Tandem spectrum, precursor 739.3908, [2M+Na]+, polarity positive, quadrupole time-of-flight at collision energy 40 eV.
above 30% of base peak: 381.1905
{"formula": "C19H26N4O3"}
